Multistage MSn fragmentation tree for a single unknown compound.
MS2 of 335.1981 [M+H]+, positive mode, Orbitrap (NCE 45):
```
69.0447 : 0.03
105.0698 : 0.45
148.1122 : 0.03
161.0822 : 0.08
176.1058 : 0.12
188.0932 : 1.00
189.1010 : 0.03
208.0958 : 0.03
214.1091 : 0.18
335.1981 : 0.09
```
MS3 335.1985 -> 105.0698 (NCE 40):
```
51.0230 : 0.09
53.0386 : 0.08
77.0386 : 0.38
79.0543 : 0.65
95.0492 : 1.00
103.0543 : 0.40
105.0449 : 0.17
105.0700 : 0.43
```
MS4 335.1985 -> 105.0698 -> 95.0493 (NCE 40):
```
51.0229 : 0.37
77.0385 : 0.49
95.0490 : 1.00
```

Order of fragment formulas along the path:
C19H23N6+ -(C11H14N6)-> C8H9+
- Which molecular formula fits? C19H22N6
- Structure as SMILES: c1ccc(CCN2CCN(c3cc(-n4ccnc4)ncn3)CC2)cc1
